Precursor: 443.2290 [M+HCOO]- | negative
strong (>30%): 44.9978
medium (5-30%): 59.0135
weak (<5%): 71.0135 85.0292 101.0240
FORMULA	C21H34O7
FRAGMENTS	71.0135 C3H3O2-; 59.0135 C2H3O2-; 44.9978 CHO2-
DIAGNOSTIC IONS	59.0135 = acetate or sugar cross-ring ion
CLASS	Lipids and lipid-like molecules > Prenol lipids > Terpene glycosides
SMILES	C1(O)C(OC2CC3C(C)CC(=O)C(C(C)C)C3C=C2C)OC(CO)C(O)C1O
INSTRUMENT	Orbitrap ID-X
COLLISION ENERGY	60% (normalized)
